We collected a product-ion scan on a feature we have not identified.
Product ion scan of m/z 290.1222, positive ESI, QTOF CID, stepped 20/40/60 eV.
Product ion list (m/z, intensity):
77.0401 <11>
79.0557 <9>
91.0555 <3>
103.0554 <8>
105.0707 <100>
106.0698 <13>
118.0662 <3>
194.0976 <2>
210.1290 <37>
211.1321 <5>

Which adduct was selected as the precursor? [M+H]+. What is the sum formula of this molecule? C16H19NO2S. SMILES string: Cc1cccc(CNc2ccccc2CS(C)(=O)=O)c1. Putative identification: 2-(methanesulfonylmethyl)-N-[(3-methylphenyl)methyl]aniline.
